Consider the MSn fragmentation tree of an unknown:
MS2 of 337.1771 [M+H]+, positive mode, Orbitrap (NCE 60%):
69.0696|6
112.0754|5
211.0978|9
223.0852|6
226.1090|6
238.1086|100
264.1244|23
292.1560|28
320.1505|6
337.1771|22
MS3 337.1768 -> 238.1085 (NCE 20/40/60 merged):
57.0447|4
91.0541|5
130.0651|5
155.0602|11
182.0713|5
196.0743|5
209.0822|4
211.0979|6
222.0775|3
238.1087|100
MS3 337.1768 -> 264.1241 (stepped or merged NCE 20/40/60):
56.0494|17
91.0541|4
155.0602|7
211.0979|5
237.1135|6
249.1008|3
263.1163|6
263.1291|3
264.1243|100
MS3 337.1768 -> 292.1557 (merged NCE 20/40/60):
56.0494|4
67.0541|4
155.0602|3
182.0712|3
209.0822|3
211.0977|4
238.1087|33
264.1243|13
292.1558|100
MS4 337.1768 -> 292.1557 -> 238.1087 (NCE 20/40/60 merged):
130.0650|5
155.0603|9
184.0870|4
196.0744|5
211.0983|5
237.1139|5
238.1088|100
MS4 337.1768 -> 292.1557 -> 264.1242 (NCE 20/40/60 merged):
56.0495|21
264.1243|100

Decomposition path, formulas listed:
C18H21N6O+ -(C5H9NO)-> C13H12N5+
C18H21N6O+ -(C3H7NO)-> C15H14N5+
C18H21N6O+ -(CH3NO)-> C17H18N5+ -(C4H6)-> C13H12N5+
C18H21N6O+ -(CH3NO)-> C17H18N5+ -(C2H4)-> C15H14N5+
Formula	C18H20N6O
Smiles	Cc1ccccc1-n1ncc2c(N3CCC(C(N)=O)CC3)ncnc21
Name	1-[1-(2-methylphenyl)-1H-pyrazolo[3,4-d]pyrimidin-4-yl]piperidine-4-carboxamide
